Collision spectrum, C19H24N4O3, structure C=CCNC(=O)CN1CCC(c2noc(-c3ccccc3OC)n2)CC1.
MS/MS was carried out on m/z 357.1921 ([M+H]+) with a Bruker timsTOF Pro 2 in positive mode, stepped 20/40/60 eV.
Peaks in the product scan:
Mass height assignment
77.0392 0.074 C6H5+
92.0262 0.024
94.0656 0.028 C6H8N+
96.0813 0.117 C6H10N+
135.0449 0.675
179.1184 0.022 C10H15N2O+
206.1300 0.061
213.0668 0.024 C12H9N2O2+
214.0743 0.037 C12H10N2O2+
229.0978 0.191 C13H13N2O2+
272.1400 0.405 C15H18N3O2+
340.1663 0.026 C19H22N3O3+
357.1923 1.000 C19H25N4O3+
